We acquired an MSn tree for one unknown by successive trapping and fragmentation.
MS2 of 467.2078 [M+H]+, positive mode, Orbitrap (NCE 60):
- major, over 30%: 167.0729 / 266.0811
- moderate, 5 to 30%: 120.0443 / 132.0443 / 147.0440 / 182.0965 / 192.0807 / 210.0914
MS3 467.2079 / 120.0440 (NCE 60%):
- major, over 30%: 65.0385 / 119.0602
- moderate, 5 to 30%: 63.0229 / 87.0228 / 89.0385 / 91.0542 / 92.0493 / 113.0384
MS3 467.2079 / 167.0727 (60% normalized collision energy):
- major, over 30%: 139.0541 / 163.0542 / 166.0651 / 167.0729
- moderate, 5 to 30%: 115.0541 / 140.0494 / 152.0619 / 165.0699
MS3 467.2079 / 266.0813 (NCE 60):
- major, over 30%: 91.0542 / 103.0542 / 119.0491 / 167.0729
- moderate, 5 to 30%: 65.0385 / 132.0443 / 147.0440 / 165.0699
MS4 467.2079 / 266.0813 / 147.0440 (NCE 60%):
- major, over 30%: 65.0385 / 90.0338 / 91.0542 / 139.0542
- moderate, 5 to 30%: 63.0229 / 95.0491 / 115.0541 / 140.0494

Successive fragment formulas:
C28H27N4O3+, minus C21H21N3O2 gives C7H6NO+
C28H27N4O3+, minus C16H18N3O3 gives C12H9N+
C28H27N4O3+, minus C12H15N3 gives C16H12NO3+, minus C7H5NO gives C9H7O2+
Q: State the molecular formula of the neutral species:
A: C28H26N4O3
Q: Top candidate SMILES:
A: O=C(Nc1cccc(C(=O)N2CCC(c3c[nH]c4ncccc34)CC2)c1)C1Cc2ccccc2O1
